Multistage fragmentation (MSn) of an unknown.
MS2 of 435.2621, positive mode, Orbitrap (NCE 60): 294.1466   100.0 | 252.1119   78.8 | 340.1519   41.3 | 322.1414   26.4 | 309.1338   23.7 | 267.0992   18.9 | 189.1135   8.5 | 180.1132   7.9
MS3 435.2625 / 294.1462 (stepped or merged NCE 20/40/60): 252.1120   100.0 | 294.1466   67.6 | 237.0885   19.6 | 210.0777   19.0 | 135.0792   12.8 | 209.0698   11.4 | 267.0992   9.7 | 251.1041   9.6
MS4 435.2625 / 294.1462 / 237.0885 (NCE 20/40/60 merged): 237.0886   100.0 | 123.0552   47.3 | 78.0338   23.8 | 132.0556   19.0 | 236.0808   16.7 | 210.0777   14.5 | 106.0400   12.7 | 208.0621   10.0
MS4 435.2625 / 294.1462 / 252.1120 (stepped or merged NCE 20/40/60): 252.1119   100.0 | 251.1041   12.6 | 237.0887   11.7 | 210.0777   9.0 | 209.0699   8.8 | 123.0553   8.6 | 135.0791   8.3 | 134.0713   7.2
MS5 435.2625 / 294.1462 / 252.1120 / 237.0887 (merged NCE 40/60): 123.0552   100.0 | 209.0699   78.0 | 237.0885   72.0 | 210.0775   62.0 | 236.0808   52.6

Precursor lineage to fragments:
C23H31N8O+, minus C8H15NO gives C15H16N7+, minus C3H7N gives C12H9N6+
C23H31N8O+, minus C8H15NO gives C15H16N7+, minus C2H4N gives C13H12N6+, minus CH3 gives C12H9N6+
adduct: [M+H]+
formula: C23H30N8O
class: Diazinanes / Piperazines
smiles: CN(C)C(=O)c1cc2cnc(Nc3ccc(N4CCNCC4)cn3)nc2n1C1CCCC1
name: Ribociclib
